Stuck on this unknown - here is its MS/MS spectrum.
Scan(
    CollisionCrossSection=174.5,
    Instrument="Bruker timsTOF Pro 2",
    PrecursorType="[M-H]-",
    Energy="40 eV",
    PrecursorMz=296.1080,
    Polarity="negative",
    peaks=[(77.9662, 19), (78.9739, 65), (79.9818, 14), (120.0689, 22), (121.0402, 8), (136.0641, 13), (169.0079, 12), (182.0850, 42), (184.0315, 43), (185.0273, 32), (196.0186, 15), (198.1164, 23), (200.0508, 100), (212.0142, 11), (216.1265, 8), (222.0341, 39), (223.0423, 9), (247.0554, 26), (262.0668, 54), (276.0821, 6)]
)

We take [M-H]-, so the intact neutral weighs 296.1080 + 1.0073 = 297.1153 Da.
Exam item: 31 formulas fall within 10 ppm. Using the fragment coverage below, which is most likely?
C13H19N3O3S +1.9 ppm, 100%
C10H20FN3O4S -1.9 ppm, 79%
C11H24NO4PS -3.7 ppm, 72%
C12H24ClNO3S -4.3 ppm, 85%
C9H18F2N5O2P -4.5 ppm, 71%
Second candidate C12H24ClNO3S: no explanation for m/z 120.0689. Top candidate C13H19N3O3S: C7H8N2-.
Highest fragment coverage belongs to C13H19N3O3S, which deviates by +1.9 ppm and has RDBE 6.
Breaking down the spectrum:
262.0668 C12H12N3O2S-, loss of CH6O
247.0554 C12H11N2O2S-, loss of CH7NO
222.0341 C9H8N3O2S-, loss of C4H10O
200.0508 C7H10N3O2S-, loss of C6H8O
198.1164 C13H14N2-, loss of H4NO3S
184.0315 C7H8N2O2S-, loss of C6H10NO
78.9739 HNO2S-, loss of C13H17N2O
The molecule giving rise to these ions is C(=O)(Nc1cc(S(N)(=O)=O)ccc1NC)C1CC1(C)C (C13H19N3O3S).
